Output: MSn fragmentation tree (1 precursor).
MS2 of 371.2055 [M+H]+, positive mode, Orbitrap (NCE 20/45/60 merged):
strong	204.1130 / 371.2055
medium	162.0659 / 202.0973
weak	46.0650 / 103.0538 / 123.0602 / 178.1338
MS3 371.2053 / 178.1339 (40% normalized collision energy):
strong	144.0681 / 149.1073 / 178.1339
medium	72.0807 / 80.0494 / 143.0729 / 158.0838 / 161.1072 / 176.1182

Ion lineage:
C18H26F3N4O+, minus C8H10F3NO gives C10H16N3+
- Based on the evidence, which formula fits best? C18H25F3N4O
- Putative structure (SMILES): O=C(NCc1ccnc(N2CCCC2)c1)NC1CCC(C(F)(F)F)CC1
